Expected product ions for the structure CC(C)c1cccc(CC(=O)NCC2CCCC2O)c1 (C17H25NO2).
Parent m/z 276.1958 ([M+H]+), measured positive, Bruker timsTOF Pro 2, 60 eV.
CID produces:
77.0393 / 25 [C6H5+] | 79.0548 / 38 [C6H7+] | 81.0703 / 30 [C6H9+] | 91.0548 / 77 [C7H7+] | 93.0703 / 6 [C7H9+] | 98.0970 / 5 [C6H12N+] | 103.0546 / 19 [C8H7+] | 105.0703 / 63 [C8H9+] | 115.0546 / 18 [C9H7+] | 117.0703 / 99 [C9H9+]
118.0776 / 38 [C9H10+] | 130.0653 / 2 [C9H8N+] | 131.0862 / 4 [C10H11+] | 133.1016 / 100 [C10H13+]
